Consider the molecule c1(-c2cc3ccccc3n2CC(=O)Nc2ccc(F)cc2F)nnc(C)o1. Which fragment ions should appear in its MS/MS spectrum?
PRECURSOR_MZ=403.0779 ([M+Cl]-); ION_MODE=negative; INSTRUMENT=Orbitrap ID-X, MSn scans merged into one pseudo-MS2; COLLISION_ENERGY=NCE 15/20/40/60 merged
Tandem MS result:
Ion m/z	41.9983	116.0507	135.0364	136.0201	141.0457	142.0663	163.0313	198.0672	249.0708	250.0781	257.0834	262.0783	275.0737	277.0783	277.0876	285.0784	290.0735	305.0842	347.0947	367.1010
Int.	11	4	7	17	69	9	3	12	5	26	4	13	3	23	31	10	9	90	64	100
